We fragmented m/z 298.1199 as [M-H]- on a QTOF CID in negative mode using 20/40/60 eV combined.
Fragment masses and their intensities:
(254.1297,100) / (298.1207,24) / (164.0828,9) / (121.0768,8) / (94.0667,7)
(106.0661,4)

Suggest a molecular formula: C16H17N3O3
Which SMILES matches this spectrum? Cc1ccc(NC(=O)c2c(C3CC3)cnn2C)cc1C(=O)O
Name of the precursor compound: 5-(4-cyclopropyl-1-methyl-1H-pyrazole-5-amido)-2-methylbenzoic acid
